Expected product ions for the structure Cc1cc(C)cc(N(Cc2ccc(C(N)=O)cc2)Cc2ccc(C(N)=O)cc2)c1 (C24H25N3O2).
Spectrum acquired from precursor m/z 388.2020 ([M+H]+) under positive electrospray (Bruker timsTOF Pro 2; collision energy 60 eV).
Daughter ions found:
77.039:7%
79.054:5%
89.039:6%
90.047:8%
91.053:5%
105.070:10%
106.065:100%
118.042:5%
132.081:8%
134.061:30%
134.097:13%
194.097:6%
208.113:8%
209.120:12%
210.127:12%
253.134:20%
CCS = 203.2
